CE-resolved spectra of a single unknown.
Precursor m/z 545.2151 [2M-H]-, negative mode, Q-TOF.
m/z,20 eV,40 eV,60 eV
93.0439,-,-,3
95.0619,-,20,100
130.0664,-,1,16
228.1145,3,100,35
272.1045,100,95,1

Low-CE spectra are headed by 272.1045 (C14H14N3O3-); high-CE spectra are headed by 95.0619 (C5H7N2-).
From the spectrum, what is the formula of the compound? C14H15N3O3. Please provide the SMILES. CCc1cc(C(=O)Nc2ccc(C)c(C(=O)O)c2)n[nH]1.
